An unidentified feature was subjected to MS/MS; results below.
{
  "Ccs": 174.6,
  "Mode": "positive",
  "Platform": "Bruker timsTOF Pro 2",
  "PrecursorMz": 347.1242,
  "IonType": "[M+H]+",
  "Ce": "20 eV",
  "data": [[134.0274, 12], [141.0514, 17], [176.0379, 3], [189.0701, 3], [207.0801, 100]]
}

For [M+H]+ the neutral molecule weighs 347.1242 - 1.0073 = 346.1169.
10 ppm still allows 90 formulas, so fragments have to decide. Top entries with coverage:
C10H18N8O4S -0.7 ppm, 100%
C13H14F4N6O +1.2 ppm, 100%
C15H20F2N2O3S +1.9 ppm, 100%
C10H15F5N6O2 -2.1 ppm, 100%
C16H13F3N6 +4.5 ppm, 100%
The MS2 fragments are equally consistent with C15H20F2N2O3S and with C16H13F3N6; C15H20F2N2O3S is the formula (+1.9 ppm, RDBE 6).
Reading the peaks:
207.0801 C7H15N2O3S+, loss of C8H6F2
141.0514 C8H7F2+, loss of C7H14N2O3S
134.0274 C4H8NO2S+, loss of C11H13F2NO
Which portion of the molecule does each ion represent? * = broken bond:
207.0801 *N(C)C(=O)CCN1CCCS1(=O)=O
141.0514 *C(C)c1ccc(F)c(F)c1
134.0274 *CN1CCCS1(=O)=O
Output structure CC(c1ccc(F)c(F)c1)N(C)C(=O)CCN1CCCS1(=O)=O, formula C15H20F2N2O3S.
